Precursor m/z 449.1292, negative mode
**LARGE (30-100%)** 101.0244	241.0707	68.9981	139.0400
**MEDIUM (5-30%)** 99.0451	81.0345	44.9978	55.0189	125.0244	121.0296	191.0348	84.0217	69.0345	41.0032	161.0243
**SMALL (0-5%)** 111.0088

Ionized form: [M+HCOO]-. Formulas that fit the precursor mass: C17H24O11 (-2.1 ppm), C13H27Cl2FN6OS (-4.5 ppm), C15H17FN10OS (+4.6 ppm); 84 CHNOPSFCl formulas within 5 ppm. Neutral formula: C17H24O11. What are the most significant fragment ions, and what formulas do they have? 241.0707 C11H13O6-; 101.0244 C4H5O3-; 68.9981 C3HO2-. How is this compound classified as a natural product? Terpenoids / Monoterpenoids / Iridoids monoterpenoids. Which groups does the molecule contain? ester, alcohol, methoxy, glycoside. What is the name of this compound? Feretoside. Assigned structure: COC(=O)C1=COC(OC2OC(CO)C(O)C(O)C2O)C2C(CO)=CC(O)C12. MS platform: Orbitrap ID-X, MSn scans merged into one pseudo-MS2. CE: stepped or merged NCE 15/20/40/60.
